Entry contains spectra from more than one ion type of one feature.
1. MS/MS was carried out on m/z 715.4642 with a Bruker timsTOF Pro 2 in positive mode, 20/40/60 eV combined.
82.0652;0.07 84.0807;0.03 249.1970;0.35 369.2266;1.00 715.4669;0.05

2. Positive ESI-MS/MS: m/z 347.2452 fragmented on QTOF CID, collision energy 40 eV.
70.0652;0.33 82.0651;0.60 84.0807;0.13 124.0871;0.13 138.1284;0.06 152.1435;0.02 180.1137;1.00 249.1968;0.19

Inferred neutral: 346.2375 from 715.4642 as [2M+Na]+; 346.2379 from 347.2452 as [M+H]+
Q: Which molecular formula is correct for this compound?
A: C19H30N4O2
Q: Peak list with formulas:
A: from the [2M+Na]+ precursor, 369.2266 C19H30N4NaO2+, 249.1970 C15H25N2O+, 84.0807 C5H10N+, 82.0652 C5H8N+
Q: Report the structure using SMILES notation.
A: CCc1nc(C2CCCN2CC(=O)N2CCCC3CCCCC32)no1
